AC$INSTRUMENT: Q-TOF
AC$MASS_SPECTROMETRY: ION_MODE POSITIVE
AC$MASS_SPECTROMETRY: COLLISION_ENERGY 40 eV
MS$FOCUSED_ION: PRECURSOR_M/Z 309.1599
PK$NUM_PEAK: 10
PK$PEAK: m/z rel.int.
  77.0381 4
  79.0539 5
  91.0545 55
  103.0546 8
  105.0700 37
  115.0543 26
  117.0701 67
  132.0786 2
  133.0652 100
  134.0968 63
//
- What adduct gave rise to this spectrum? [M+H]+
- Neutral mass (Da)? 308.1525
- Formula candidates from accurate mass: C19H20N2O2 (+0.5 ppm), C14H23F3N2S (-2.5 ppm), C13H25ClN2O4 (+7.6 ppm), C14H26FO4P (-8.6 ppm); 28 CHNOPSFCl formulas within 10 ppm
- Provide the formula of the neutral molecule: C19H20N2O2
- Major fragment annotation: 134.0968 C9H12N+, 133.0652 C9H9O+, 117.0701 C9H9+, 105.0700 C8H9+, 91.0545 C7H7+
- Which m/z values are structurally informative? 91.0545 = benzyl/tropylium, 77.0381 = phenyl
- Putative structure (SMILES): N(C(=O)NC1c2ccccc2CC1O)C1CC1c1ccccc1
